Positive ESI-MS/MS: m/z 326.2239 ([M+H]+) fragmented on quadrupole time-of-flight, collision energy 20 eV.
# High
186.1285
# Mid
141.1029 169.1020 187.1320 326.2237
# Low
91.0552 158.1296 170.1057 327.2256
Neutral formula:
C20H27N3O
Structure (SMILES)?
NCC1CCC(NC(=O)N2C3C=C(c4ccccc4)CC2CC3)C1
